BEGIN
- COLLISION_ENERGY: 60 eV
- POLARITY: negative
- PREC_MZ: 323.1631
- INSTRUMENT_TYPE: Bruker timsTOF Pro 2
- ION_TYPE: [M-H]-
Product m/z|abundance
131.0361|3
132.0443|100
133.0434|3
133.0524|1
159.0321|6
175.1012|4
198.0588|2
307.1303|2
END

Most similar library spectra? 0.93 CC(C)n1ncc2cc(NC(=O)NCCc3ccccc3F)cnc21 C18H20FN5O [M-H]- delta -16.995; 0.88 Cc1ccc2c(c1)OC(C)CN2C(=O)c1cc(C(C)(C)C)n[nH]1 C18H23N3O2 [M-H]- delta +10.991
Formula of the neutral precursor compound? C17H20N6O
Identify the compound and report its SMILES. CC(C)n1ncc2cc(NC(=O)C3CCn4cncc4C3)cnc21
